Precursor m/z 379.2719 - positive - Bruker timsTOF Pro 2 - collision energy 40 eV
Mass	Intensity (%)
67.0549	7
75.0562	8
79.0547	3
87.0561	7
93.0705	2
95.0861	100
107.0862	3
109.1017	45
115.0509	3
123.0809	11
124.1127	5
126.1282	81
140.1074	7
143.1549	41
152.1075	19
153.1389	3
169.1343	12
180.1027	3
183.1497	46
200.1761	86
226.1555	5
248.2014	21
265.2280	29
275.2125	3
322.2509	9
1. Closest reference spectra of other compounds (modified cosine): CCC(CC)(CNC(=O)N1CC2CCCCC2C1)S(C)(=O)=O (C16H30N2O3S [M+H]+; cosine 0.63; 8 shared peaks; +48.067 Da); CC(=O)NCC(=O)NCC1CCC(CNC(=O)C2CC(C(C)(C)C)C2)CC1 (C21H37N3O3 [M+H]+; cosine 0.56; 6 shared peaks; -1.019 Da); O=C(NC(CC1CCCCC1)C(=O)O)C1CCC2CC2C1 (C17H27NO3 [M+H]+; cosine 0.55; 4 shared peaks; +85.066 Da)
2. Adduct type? [M+H]+
3. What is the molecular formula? C20H34N4O3
4. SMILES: CNC(=O)NCC(=O)NCC1CCC(CNC(=O)C2CCC3CC3C2)CC1
